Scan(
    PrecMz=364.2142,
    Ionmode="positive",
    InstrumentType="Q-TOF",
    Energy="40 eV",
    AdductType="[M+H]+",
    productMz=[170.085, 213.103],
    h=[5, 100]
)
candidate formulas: C21H25N5O (+2.8 ppm), C13H29N7O3S (+4.6 ppm), C10H27F2N7O5 (+7.6 ppm); 29 CHNOPSFCl formulas within 10 ppm
formula: C21H25N5O
groups: amide; benzene ring; piperidine; pyrazole
smiles: Cc1cc(C)cc(-n2nc(C(=O)N3CCCCC3c3cn[nH]c3)cc2C)c1
